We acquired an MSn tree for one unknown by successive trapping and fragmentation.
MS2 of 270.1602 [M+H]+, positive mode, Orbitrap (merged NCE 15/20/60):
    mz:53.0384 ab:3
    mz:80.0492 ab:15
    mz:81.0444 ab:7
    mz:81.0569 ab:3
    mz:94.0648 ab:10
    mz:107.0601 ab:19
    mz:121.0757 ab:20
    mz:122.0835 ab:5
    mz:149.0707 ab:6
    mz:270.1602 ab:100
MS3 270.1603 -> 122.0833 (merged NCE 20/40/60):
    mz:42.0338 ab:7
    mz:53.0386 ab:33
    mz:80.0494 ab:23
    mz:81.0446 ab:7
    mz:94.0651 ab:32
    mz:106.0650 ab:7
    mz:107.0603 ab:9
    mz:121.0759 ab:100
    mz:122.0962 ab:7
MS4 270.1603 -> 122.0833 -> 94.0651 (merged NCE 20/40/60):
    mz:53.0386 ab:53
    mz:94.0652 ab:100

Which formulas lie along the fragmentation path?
C16H20N3O+ -(C9H10NO)-> C7H10N2+ -(CH2N)-> C6H8N+
Formula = C16H19N3O
Smiles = c1ncn(C)c1C1CC1C(=O)Nc1ccc(C)c(C)c1
Name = rac-(1R,2R)-N-(3,4-dimethylphenyl)-2-(1-methyl-1H-imidazol-5-yl)cyclopropane-1-carboxamide
